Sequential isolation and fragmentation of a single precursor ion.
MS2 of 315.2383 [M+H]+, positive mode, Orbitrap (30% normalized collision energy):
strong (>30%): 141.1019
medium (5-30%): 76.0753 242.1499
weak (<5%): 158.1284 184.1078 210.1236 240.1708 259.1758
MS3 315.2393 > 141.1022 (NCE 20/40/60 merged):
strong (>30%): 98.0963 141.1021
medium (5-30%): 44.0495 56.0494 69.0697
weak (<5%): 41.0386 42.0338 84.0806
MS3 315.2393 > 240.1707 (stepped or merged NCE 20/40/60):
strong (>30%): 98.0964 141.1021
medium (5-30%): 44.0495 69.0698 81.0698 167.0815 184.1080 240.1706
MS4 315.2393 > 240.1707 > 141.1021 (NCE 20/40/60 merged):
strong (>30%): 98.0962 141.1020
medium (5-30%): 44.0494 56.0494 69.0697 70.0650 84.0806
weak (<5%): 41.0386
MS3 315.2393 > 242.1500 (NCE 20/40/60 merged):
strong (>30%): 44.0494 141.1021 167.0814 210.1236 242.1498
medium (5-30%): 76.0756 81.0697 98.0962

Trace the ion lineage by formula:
C15H31N4O3+ -(C8H18N2O2)-> C7H13N2O+
C15H31N4O3+ -(C3H9NO)-> C12H22N3O2+ -(C5H9NO)-> C7H13N2O+
C15H31N4O3+ -(C4H11N)-> C11H20N3O3+
formula	C15H30N4O3
smiles	COCCNC(=O)NCC1CCN(C(=O)NC(C)(C)C)CC1
